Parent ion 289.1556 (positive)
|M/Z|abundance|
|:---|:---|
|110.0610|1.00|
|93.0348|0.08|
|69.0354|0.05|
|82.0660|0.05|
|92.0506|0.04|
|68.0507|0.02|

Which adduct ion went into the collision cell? [M+H]+
Neutral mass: 288.1474
Candidate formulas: C14H25O4P (-2.5 ppm), C16H20N2O3 (+3.2 ppm), C16H23ClF2 (+9.3 ppm); 21 CHNOPSFCl formulas within 10 ppm
State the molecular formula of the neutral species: C16H20N2O3
Annotate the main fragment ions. 110.0610 C6H8NO+, 93.0348 C6H5O+, 92.0506 C6H6N+, 82.0660 C5H8N+, 69.0354 C4H5O+
What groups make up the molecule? amide, benzene ring
Can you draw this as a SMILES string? Cc1nc(COc2cccc(NC(=O)C(C)C)c2)oc1C
Instrument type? Bruker timsTOF Pro 2
CE: 60 eV
Collision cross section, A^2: 165.5
